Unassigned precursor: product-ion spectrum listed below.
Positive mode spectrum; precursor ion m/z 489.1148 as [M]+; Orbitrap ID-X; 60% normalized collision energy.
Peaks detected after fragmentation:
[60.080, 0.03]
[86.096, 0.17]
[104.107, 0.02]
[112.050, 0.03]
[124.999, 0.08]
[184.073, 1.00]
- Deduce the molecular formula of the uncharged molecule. C14H27N4O11P2+
- Can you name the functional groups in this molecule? alcohol; quaternary ammonium; aniline nitrogen; phosphate; pyrimidine
- What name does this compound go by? CDP-choline
- Connectivity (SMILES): C[N+](C)(C)CCOP(=O)(O)OP(=O)(O)OCC1OC(n2ccc(N)nc2=O)C(O)C1O
- Which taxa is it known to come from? Homo sapiens, Caenorhabditis elegans
